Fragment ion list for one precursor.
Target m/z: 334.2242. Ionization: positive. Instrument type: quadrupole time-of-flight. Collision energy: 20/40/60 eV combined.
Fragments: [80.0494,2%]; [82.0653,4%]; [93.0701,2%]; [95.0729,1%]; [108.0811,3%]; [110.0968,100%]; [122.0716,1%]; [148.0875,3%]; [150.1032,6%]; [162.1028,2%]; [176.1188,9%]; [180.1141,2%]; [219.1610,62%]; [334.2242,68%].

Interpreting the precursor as [M+H]+ gives M = 334.2242 - 1.0073, i.e. 333.2169 Da.
Candidate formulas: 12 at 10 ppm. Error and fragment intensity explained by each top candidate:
C17H27N5O2 +1.3 ppm, 100%
C15H32N3O3P -3.6 ppm, 88%
C16H32ClN3O2 -4.1 ppm, 85%
C16H31NO6 +5.4 ppm, 85%
C15H26F3N5 +8.7 ppm, 62%
Selected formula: C17H27N5O2 (error +1.3 ppm, RDBE 7).
Annotated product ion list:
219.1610 C12H19N4+, loss of C5H9NO2
176.1188 C10H14N3+, loss of C7H14N2O2
150.1032 C8H12N3+, loss of C9H16N2O2
110.0968 C7H12N+, loss of C10H16N4O2
82.0653 C5H8N+, loss of C12H20N4O2
Annotated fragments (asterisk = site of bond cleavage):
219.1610 *C(C)N1CCC(c2nnc3n2CCC3)CC1
176.1188 *CCC(CC*)c1nnc2n1CCC2
110.0968 *C1CCN(C(*)C)CC1
82.0653 *C1CCN(*)CC1
With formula C17H27N5O2, the structure that explains the spectrum is C(C)(C(=O)N1CCOCC1)N1CCC(c2nnc3n2CCC3)CC1.
